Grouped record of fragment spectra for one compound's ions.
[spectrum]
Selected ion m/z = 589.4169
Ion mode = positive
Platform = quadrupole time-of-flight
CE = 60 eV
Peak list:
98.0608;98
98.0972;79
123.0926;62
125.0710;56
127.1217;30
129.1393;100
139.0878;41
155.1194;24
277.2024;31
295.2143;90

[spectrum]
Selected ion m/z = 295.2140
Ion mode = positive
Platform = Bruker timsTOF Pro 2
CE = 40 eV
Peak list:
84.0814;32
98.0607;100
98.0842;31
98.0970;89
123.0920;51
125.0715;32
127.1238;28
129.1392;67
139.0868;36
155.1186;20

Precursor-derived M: 294.2048 from 589.4169 as [2M+H]+, 294.2067 from 295.2140 as [M+H]+.
Question: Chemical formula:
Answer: C15H26N4O2
Question: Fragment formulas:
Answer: from the [M+H]+ precursor, 139.0868 C7H11N2O+, 129.1392 C7H17N2+, 123.0920 C7H11N2+, 98.0970 C6H12N+, 98.0607 C5H8NO+
Question: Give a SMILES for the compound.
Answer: CCC1CN(C)CCN1C(=O)COc1c(C)nn(C)c1C
